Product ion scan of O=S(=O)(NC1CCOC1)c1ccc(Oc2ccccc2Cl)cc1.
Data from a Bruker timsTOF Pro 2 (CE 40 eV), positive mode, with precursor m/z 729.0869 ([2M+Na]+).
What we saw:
strong (>30%): 155.049 376.038 [C16H16ClNNaO4S+]
medium (5-30%): 131.049 157.053
